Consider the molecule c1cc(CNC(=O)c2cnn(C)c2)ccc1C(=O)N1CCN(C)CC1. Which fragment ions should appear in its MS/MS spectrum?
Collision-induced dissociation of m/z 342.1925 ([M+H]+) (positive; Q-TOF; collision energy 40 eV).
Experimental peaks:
mz,intensity,formula
109.040,100,C5H5N2O+
242.093,44,C13H12N3O2+
96.081,8,
132.045,5,C8H6NO+
83.060,4,C4H7N2+
89.038,3,C7H5+
